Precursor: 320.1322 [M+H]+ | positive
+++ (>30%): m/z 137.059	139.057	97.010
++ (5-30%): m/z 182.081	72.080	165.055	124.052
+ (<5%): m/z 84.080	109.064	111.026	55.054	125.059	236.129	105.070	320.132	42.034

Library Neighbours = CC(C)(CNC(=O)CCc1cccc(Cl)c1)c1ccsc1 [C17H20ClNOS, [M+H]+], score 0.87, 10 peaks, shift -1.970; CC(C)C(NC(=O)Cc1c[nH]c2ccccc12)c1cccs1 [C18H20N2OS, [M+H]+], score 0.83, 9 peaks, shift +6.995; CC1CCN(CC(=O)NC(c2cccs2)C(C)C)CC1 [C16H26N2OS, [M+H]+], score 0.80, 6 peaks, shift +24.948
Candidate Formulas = C14H22FNO4S (-1.4 ppm), C17H21NO3S (+2.2 ppm), C14H20ClF2N3O (-4.3 ppm); 17 CHNOPSFCl formulas within 5 ppm
Formula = C17H21NO3S
Rdbe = 8
Groups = amide; methoxy; benzene ring; thiophene
Smiles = COc1ccc(OCC(=O)NCC(C)(C)c2ccsc2)cc1
Instrument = Orbitrap ID-X
Collision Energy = 30% (normalized)
